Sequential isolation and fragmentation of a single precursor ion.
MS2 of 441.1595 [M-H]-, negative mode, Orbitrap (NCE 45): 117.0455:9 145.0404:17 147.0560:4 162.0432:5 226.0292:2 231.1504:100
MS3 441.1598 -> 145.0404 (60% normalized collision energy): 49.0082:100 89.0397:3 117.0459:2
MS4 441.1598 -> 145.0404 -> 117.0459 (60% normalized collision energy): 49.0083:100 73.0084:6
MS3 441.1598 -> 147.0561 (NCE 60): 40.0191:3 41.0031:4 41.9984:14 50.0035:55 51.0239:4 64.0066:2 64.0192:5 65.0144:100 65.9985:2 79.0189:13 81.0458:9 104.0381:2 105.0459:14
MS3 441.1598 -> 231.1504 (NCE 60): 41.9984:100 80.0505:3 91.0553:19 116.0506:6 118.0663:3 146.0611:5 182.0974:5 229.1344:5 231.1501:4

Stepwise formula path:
C22H25N4O4S- -(C14H18N2O3S)-> C8H7N2O-
C22H25N4O4S- -(C8H6N2O3S)-> C14H19N2O-
{"formula": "C22H26N4O4S", "smiles": "c1(CNC(=O)C2CCN(S(=O)(=O)c3ccc(-c4cc(C)[nH]n4)o3)CC2)cccc(C)c1", "name": "1-{[5-(3-METHYL-1H-PYRAZOL-5-YL)FURAN-2-YL]SULFONYL}-N-[(3-METHYLPHENYL)METHYL]PIPERIDINE-4-CARBOXAMIDE"}
